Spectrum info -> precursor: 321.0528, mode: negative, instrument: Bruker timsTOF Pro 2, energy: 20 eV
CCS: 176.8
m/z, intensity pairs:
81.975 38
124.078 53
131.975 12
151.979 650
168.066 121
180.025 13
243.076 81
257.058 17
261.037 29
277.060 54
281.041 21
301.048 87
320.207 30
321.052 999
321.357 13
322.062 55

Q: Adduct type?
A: [M-H]-
Q: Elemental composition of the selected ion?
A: C12H12F3N2O3S-
Q: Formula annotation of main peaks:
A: 301.048 C12H11F2N2O3S-, 277.060 C11H12F3N2OS-, 151.979 C4HF3NS-
Q: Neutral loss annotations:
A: FH (hydrogen fluoride) to 301.048, CO2 (carbon dioxide) to 277.060
Q: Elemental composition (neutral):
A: C12H13F3N2O3S
Q: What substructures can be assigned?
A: carboxylic acid, amide, thiazole, trifluoromethyl
Q: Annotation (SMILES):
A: c1(C(F)(F)F)csc(C(CC)NC(=O)C2CC2C(=O)O)n1
